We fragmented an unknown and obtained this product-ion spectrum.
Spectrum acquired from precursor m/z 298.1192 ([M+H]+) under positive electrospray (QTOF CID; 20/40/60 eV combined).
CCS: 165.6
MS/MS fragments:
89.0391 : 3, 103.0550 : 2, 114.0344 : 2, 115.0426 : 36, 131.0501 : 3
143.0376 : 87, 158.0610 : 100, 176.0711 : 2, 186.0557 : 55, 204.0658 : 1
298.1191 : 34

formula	C16H15N3O3
smiles	n1c(C(=O)N2CC(O)(CC#N)C2)cc2ccccc2c1OC
